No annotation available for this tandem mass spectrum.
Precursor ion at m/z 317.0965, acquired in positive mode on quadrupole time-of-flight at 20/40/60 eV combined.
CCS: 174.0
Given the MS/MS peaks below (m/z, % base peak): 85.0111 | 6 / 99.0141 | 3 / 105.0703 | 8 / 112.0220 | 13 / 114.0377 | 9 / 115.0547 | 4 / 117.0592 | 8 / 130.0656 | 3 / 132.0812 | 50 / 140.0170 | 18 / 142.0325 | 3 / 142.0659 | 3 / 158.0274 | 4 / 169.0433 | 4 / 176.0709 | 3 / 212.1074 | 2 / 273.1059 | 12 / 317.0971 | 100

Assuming [M+H]+, what neutral mass results? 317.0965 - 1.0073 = 316.0892 Da.
Mass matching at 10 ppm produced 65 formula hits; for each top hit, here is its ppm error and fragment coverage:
C13H17FN2O4S -0.3 ppm, 91%
C9H16N8OS2 +1.2 ppm, 79%
C8H18ClFN6O2S +2.4 ppm, 78%
C16H16N2O3S +3.4 ppm, 94%
C14H13FN6S -4.5 ppm, 67%
Taking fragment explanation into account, C16H16N2O3S ranks highest (+3.4 ppm; RDBE 10).
Fragment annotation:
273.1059 C15H17N2OS+, loss of carbon dioxide (CO2)
140.0170 C6H6NOS+, loss of C10H11NO2
132.0812 C9H10N+, loss of C7H7NO3S
114.0377 C5H8NS+, loss of C11H9NO3
112.0220 C5H6NS+, loss of C11H11NO3
Interpreted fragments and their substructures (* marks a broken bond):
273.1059 *C1c2ccccc2CCN1C(=O)c1scnc1CC
140.0170 *C(=O)c1scnc1CC
132.0812 *C1c2ccccc2CCN1*
114.0377 *c1scnc1CC
The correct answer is 2-(4-ethyl-1,3-thiazole-5-carbonyl)-1,2,3,4-tetrahydroisoquinoline-1-carboxylic acid, C16H16N2O3S, SMILES CCc1ncsc1C(=O)N1CCc2ccccc2C1C(=O)O.
